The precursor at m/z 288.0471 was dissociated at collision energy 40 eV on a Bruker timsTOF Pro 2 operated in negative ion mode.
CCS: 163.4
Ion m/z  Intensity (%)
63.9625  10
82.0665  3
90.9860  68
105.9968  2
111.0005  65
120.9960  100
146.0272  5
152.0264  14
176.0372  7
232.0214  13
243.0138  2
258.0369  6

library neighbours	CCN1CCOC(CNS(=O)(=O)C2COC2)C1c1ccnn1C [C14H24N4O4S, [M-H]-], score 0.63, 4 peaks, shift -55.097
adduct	[M-H]-
neutral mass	289.0539
formula	C12H16ClNO3S
fragments	258.0369 C11H13ClNO2S-, 232.0214 C9H11ClNO2S-, 152.0264 C8H7ClN-, 146.0272 C5H8NO2S-, 120.9960 C3H5O3S-, 111.0005 C6H4Cl-, 90.9860 C2H3O2S-, 63.9625 O2S-
groups	sulfonamide; benzene ring; aryl chloride
smiles	CC(C)(NS(=O)(=O)C1COC1)c1ccc(Cl)cc1
name	N-[2-(4-chlorophenyl)propan-2-yl]oxetane-3-sulfonamide
